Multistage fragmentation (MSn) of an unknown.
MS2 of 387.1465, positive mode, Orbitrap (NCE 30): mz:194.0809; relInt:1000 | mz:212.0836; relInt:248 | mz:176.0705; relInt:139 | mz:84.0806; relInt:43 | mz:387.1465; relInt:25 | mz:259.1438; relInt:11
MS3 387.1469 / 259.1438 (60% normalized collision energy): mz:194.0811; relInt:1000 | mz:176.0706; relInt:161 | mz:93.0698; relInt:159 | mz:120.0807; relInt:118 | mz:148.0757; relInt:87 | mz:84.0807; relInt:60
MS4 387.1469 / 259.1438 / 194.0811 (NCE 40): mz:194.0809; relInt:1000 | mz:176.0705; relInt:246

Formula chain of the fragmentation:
C21H24ClN2O3+, minus C6H5ClO gives C15H19N2O2+
Give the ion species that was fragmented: [M+H]+. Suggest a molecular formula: C21H23ClN2O3. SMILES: O=C(c1cc2c([nH]c1=O)CCCC2)N1CCCC(Oc2ccccc2Cl)C1.
